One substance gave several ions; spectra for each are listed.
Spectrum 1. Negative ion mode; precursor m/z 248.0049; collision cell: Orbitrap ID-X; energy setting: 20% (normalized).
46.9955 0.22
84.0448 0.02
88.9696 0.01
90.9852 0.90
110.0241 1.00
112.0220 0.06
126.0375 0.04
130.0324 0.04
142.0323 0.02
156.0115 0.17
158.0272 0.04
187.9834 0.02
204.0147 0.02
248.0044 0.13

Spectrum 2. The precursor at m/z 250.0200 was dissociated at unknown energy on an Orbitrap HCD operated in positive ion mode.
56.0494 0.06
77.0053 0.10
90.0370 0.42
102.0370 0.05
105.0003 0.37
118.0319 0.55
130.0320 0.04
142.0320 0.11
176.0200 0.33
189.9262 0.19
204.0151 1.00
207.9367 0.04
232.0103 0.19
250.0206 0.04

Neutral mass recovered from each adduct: 249.0122 from 248.0049 as [M-H]-, 249.0127 from 250.0200 as [M+H]+.
Q: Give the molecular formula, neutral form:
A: C8H11NO4S2
Q: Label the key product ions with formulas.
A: from the [M+H]+ precursor, 204.0151 C7H10NO2S2+, 176.0200 C6H10NOS2+, 118.0319 C4H8NOS+, 105.0003 C3H5O2S+, 90.0370 C3H8NS+
Q: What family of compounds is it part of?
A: Organic acids and derivatives > Carboxylic acids and derivatives > Amino acids, peptides, and analogues
Q: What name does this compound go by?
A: Erdosteine
Q: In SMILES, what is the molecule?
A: O=C(O)CSCC(=O)NC1CCSC1=O
